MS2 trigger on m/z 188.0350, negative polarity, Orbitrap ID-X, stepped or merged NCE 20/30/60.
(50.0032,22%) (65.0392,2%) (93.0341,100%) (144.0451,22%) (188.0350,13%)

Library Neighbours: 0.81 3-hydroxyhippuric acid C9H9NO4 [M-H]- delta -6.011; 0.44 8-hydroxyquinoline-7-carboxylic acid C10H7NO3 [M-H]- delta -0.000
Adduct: [M-H]-
Formula: C10H7NO3
Fragments: 144.0451 C9H6NO-; 93.0341 C6H5O-; 50.0032 C3N-
Neutral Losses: CO2 (carbon dioxide) to 144.0451
Class: Hydroxycinnamic acids and derivatives
Smiles: c1(C=C(C#N)C(=O)O)ccc(O)cc1
Name: alpha-cyano-4-hydroxycinnamic acid
